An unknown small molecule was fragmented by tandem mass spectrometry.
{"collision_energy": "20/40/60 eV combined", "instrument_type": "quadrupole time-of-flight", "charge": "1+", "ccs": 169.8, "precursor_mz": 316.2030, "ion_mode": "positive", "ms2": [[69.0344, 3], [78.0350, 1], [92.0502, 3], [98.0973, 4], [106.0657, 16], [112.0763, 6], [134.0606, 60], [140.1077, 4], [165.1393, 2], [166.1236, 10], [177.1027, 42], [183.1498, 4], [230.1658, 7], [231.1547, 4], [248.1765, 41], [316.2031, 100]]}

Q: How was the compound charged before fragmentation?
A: [M+H]+
Q: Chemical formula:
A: C18H25N3O2
Q: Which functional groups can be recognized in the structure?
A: amide, pyridine, piperazine
Q: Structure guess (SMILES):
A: CC1(C)CN(C(=O)C2CC2)CCN1C(=O)CCc1cccnc1
